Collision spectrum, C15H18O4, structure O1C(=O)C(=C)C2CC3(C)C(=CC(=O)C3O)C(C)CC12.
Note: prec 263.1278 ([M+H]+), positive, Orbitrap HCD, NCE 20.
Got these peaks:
[
m/z=43.0180 | i=0.12 | id=C2H3O+,
m/z=189.0913 | i=0.06 | id=C12H13O2+,
m/z=206.0942 | i=0.51 | id=C12H14O3+,
m/z=221.1177 | i=1.00 | id=C13H17O3+,
m/z=231.1387 | i=0.04 | id=C15H19O2+,
m/z=245.1172 | i=0.05 | id=C15H17O3+,
m/z=263.1279 | i=0.92 | id=C15H19O4+
]
